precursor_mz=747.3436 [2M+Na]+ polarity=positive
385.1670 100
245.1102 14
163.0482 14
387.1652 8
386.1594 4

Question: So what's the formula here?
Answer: C18H26N4O2S
Question: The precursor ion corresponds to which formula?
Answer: C36H52N8NaO4S2+
Question: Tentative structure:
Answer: CN1CC(NC(=O)N2CCC(c3nc4c(s3)CCCC4)CC2)CC1=O
Question: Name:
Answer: N-(1-methyl-5-oxopyrrolidin-3-yl)-4-(4,5,6,7-tetrahydro-1,3-benzothiazol-2-yl)piperidine-1-carboxamide
Question: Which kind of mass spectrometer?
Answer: Bruker timsTOF Pro 2
Question: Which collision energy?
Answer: 20/40/60 eV combined
Question: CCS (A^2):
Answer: 267.2
